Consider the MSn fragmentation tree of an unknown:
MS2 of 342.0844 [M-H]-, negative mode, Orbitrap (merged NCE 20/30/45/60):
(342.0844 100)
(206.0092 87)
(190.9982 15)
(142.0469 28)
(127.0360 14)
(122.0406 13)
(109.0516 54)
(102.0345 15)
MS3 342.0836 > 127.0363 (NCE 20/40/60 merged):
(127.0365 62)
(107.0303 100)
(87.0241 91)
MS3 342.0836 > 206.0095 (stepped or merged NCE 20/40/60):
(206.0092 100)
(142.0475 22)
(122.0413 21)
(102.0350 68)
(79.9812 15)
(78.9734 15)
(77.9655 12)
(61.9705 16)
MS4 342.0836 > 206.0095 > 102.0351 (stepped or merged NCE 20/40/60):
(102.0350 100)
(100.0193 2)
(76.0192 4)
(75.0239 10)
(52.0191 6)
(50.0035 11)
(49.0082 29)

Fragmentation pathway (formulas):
C13H14F2N5O2S- -(C6H9N5O2S)-> C7H5F2-
C13H14F2N5O2S- -(C6H8N4)-> C7H6F2NO2S-
Q: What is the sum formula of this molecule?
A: C13H15F2N5O2S
Q: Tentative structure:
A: O=S(=O)(c1cccc(C(F)F)c1)N1CCN(c2ncn[nH]2)CC1
